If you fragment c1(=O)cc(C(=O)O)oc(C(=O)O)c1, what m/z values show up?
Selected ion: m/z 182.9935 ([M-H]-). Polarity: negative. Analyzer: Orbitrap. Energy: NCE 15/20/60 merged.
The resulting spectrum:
67.0185:999[C4H3O-] 139.0032:514[C6H3O4-] 41.0029:170 68.9978:38
